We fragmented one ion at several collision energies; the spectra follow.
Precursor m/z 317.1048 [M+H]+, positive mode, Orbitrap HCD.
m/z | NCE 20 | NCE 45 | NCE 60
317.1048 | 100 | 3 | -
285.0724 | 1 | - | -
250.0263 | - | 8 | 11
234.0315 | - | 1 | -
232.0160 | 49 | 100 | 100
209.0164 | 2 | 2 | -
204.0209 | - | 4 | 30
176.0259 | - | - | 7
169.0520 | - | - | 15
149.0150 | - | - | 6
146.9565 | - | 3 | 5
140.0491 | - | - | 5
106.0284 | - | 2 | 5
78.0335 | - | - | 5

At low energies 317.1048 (C17H18ClN2O2+) dominates the spectrum; 232.0160 (C12H7ClNO2+) does so at high energies.
fragments	232.0160 C12H7ClNO2+, 204.0209 C11H7ClNO+
formula	C17H17ClN2O2
smiles	O=C(c1cccnc1Oc1ccccc1Cl)N1CCCCC1
name	2-(2-chlorophenoxy)-3-(1-piperidinylcarbonyl)pyridine
